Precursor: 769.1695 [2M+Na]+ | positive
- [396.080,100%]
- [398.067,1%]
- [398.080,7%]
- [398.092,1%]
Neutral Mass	373.0896
Formula	C18H16FN3O3S
Instrument	Bruker timsTOF Pro 2
Collision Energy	60 eV
Ccs	280.9
